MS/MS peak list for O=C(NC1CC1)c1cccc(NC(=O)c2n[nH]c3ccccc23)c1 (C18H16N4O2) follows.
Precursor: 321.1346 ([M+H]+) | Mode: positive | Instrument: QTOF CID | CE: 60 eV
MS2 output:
strong (>30%): 145.0406 [C8H5N2O+] 90.0342 [C6H4N+]
medium (5-30%): 117.0454 [C7H5N2+] 92.0497 [C6H6N+] 89.0390 [C7H5+] 207.0797
weak (<5%): 181.0770 208.0860 191.0614 192.0680 120.0452 [C7H6NO+] 65.0388 217.0640
CCS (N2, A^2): 182.7
